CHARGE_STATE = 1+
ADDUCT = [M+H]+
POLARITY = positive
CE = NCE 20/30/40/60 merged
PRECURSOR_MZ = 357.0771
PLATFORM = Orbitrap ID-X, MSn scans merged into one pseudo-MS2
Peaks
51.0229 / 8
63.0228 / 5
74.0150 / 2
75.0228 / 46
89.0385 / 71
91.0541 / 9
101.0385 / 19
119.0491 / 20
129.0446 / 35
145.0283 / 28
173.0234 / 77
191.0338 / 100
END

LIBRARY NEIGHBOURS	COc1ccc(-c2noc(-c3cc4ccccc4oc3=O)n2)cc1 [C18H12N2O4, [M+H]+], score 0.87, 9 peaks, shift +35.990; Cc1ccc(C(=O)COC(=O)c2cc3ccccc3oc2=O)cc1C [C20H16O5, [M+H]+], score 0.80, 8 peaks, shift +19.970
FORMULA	C22H12O5
FRAGMENTS	173.0234 C10H5O3+; 145.0283 C9H5O2+; 119.0491 C8H7O+
GROUPS	ketone; phenol; benzene ring; furan
SMILES	O=C(c1cc2ccccc2oc1=O)c1coc2c1cc(O)c1ccccc12
